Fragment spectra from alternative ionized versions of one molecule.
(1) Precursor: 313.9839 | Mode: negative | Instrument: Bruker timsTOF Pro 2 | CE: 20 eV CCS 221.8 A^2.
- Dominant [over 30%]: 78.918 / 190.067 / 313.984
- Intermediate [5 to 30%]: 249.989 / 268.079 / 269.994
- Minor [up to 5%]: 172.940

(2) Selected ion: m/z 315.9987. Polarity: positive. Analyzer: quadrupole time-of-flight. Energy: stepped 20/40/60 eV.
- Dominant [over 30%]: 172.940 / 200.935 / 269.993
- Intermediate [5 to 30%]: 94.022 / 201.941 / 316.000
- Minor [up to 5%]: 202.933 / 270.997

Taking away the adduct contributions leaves 314.9912 from 313.9839 as [M-H]-, 314.9914 from 315.9987 as [M+H]+.
1. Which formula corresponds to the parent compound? C12H11BrFNO3
2. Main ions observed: from the [M-H]- precursor, 269.994 C11H10BrFNO-, 190.067 C11H9FNO-, 172.940 C6H3BrF-, 78.918 Br-
3. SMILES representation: O=C(O)C1CCCN1C(=O)c1cc(F)cc(Br)c1
